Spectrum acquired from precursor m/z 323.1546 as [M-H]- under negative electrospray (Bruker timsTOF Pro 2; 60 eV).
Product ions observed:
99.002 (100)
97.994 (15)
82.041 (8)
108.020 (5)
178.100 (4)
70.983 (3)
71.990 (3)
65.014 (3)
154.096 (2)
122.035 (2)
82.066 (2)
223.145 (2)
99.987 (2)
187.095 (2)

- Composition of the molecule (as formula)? C15H24N4O2S
- Which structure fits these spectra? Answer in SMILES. CC(C)CC(NC(=O)C1CCCN1C)C(=O)Nc1nccs1
- Identified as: 4-methyl-2-{[(2S)-1-methylpyrrolidin-2-yl]formamido}-N-(1,3-thiazol-2-yl)pentanamide
